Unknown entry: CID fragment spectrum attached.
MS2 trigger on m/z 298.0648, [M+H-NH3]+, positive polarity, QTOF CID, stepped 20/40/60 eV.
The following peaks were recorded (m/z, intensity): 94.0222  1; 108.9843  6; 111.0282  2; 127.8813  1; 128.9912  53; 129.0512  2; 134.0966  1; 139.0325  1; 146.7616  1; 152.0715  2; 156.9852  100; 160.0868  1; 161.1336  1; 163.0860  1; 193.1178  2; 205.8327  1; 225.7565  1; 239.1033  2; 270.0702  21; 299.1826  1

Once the [M+H-NH3]+ adduct is accounted for, M = 298.0648 + 16.0193 = 314.0841 Da.
64 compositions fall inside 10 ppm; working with C14H16ClFN2O3 (+2.3 ppm; RDBE 7).
Diagnostic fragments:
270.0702 C13H14ClFNO2+, loss of carbon monoxide (CO)
156.9852 C7H3ClFO+, loss of C7H11NO2
128.9912 C6H3ClF+, loss of C8H11NO3
108.9843 C6H2Cl+, loss of C8H12FNO3
The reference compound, COCC1(C(N)=O)CCCN1C(=O)c1ccc(Cl)c(F)c1, has the formula C14H16ClFN2O3.
